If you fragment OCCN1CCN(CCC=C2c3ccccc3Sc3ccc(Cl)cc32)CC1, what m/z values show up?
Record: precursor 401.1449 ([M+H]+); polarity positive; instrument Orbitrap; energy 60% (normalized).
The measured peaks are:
(97.0758 : 86)
(100.0754 : 67)
(139.1229 : 45)
(221.0424 : 77)
(231.0034 : 100)
(235.0581 : 54)
(236.0659 : 40)
(238.0549 : 31)
